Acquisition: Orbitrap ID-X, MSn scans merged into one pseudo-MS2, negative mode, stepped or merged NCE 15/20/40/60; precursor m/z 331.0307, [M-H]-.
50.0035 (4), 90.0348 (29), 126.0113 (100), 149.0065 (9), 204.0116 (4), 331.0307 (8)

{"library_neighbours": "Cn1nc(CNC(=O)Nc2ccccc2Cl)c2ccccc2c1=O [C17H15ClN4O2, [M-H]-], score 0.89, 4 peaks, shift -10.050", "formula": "C16H13ClN2O2S", "fragments": "204.0116 C10H6NO2S-, 149.0065 C8H5OS-, 126.0113 C6H5ClN-, 90.0348 C6H4N-", "rdbe": "11", "groups": "urea, benzene ring, furan, thiophene, aryl chloride", "smiles": "O=C(NCc1cc(-c2ccco2)cs1)Nc1ccccc1Cl"}
